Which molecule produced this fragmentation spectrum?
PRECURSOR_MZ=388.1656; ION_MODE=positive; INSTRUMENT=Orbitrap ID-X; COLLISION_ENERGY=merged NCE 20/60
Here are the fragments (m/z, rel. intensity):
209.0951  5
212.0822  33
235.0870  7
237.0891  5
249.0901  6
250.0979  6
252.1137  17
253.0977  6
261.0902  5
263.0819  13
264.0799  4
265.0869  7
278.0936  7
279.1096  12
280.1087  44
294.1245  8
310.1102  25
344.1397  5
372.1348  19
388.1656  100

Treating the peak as [M+H]+ leaves a neutral of 388.1656 - 1.0073 = 387.1583 Da.
Searched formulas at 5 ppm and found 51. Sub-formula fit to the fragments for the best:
C23H21N3O3 +0.1 ppm, 91%
C16H26F4NO3P -0.8 ppm, 86%
C18H22ClN7O +2.3 ppm, 79%
C17H22N7O2P +2.7 ppm, 82%
Final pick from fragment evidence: C23H21N3O3, at +0.1 ppm, RDBE 15.
Key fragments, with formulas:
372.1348 C22H18N3O3+, loss of CH4
344.1397 C21H18N3O2+, loss of C2H4O
310.1102 C21H14N2O+, loss of C2H8NO2
294.1245 C17H16N3O2+, loss of C6H6O
280.1087 C16H14N3O2+, loss of C7H8O
278.0936 C16H12N3O2+, loss of C7H10O
263.0819 C16H11N2O2+, loss of C7H11NO
252.1137 C15H14N3O+, loss of C8H8O2
250.0979 C15H12N3O+, loss of C8H10O2
Portions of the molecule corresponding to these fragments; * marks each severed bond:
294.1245 *c1ccc(Nc2ncnc3cc(OC)c(OC)cc23)c(C)c1
Compound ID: APS-2-79; molecular formula C23H21N3O3; SMILES COc1cc2ncnc(Nc3ccc(Oc4ccccc4)cc3C)c2cc1OC
